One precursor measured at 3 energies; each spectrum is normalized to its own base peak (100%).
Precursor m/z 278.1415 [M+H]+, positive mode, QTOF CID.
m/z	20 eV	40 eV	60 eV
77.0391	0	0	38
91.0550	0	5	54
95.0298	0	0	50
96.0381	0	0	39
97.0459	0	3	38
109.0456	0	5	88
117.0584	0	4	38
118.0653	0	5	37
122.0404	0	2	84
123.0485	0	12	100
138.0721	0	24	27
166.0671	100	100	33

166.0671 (C9H9FNO+) dominates at low energy and 123.0485 (C7H6FN+) at high energy.
Q: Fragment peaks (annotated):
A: 166.0671 C9H9FNO+, 138.0721 C8H9FN+, 123.0485 C7H6FN+, 122.0404 C7H5FN+, 118.0653 C8H8N+, 109.0456 C7H6F+, 97.0459 C6H6F+, 96.0381 C6H5F+
Q: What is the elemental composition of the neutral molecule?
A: C13H16FN5O
Q: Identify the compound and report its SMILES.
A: CN(C)c1ccc(C(=O)NCc2nncn2C)cc1F
